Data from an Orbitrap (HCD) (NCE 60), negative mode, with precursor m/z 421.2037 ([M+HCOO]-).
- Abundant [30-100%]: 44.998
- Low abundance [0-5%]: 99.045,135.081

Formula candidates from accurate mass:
C13H23F3N10 (-1.1 ppm), C22H29FO4 (+1.4 ppm), C18H28N6OS (+2.6 ppm); 28 CHNOPSFCl formulas within 5 ppm
Formula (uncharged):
C22H29FO4
rdbe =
8
Best-matching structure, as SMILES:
CC(=O)C1(O)CCC2C3CC(C)C4=CC(=O)C=CC4(C)C3(F)C(O)CC21C
Name:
fluorometholone
